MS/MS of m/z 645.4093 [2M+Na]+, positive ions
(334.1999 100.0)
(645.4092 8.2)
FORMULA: C17H29NO4
PRECURSOR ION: C34H58N2NaO8+
RDBE: 4
INSTRUMENT: Bruker timsTOF Pro 2
COLLISION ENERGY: 20 eV
CCS: 261.4
